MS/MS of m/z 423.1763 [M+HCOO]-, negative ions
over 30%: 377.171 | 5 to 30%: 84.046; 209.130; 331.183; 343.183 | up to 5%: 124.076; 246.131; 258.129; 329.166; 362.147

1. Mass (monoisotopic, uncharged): 378.1777
2. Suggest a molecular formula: C20H27FN2O2S
3. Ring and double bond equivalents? 8
4. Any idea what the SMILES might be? CSCc1cc(F)ccc1CNC(=O)C1CCCCC1N1CCCC1=O
5. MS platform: Bruker timsTOF Pro 2
6. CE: 20/40/60 eV combined
7. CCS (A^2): 196.5
